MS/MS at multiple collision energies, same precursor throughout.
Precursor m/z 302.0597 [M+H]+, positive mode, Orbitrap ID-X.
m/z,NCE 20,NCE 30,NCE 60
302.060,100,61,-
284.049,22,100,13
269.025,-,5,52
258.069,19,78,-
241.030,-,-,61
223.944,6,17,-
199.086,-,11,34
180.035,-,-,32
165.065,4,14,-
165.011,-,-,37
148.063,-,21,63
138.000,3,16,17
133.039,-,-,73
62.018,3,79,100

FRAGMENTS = 284.049 C14H10N3O2S+; 269.025 C13H7N3O2S+; 258.069 C13H12N3OS+; 180.035 C8H8N2OS+; 165.011 C7H5N2OS+; 148.063 C8H8N2O+; 138.000 C6H4NOS+; 133.039 C7H5N2O+
FORMULA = C14H11N3O3S
SMILES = COc1ccc2nc(Sc3ncccc3C(=O)O)[nH]c2c1
NAME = 2-[(6-methoxy-1H-1,3-benzodiazol-2-yl)sulfanyl]pyridine-3-carboxylic acid
